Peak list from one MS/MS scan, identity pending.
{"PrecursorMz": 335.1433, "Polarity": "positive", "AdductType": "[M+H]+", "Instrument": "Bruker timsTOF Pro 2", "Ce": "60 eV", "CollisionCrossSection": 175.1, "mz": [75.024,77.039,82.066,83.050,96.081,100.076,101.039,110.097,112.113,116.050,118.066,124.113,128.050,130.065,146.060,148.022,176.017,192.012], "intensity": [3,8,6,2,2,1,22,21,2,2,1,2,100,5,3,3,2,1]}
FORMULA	C17H22N2O3S
SMILES	CC(C)C1(CO)CCN(S(=O)(=O)c2cccc3cccnc23)C1
NAME	[3-(propan-2-yl)-1-(quinoline-8-sulfonyl)pyrrolidin-3-yl]methanol
